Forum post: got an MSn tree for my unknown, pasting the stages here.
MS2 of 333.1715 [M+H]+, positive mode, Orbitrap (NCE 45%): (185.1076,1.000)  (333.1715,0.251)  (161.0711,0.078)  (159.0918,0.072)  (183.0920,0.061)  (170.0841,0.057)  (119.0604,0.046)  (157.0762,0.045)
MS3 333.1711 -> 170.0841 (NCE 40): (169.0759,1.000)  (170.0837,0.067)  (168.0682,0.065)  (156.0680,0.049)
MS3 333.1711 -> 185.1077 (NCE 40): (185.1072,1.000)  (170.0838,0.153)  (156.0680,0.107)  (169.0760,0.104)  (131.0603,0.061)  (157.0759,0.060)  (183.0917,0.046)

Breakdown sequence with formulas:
C20H21N4O+ -(C9H11N2O)-> C11H10N2+
C20H21N4O+ -(C8H8N2O)-> C12H13N2+
1. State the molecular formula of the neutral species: C20H20N4O
2. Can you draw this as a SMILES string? Cc1ccc2oc(N3CCC(c4nc5ccccc5[nH]4)CC3)nc2c1
